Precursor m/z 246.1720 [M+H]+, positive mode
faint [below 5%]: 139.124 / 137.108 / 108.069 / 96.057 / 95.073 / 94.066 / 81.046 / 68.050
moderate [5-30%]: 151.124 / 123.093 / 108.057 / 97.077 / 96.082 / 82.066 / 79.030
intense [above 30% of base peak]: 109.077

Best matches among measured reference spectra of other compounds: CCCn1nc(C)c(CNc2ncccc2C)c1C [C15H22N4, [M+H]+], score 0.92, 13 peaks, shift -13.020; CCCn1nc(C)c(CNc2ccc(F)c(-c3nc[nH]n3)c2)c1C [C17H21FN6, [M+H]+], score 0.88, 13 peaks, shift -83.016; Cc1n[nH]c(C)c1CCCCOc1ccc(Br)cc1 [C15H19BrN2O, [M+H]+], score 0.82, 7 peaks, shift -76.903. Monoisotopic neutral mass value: 245.1640. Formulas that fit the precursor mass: C10H20FN5O (-1.9 ppm), C13H19N5 (+2.8 ppm), C12H23NO4 (+8.2 ppm); 4 CHNOPSFCl formulas within 10 ppm. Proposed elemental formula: C13H19N5. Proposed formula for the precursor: C13H20N5+. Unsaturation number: 7. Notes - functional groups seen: pyrazole. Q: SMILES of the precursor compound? CCCn1nc(C)c(CNc2cnccn2)c1C. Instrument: Bruker timsTOF Pro 2. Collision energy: 40 eV. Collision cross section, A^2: 158.7.
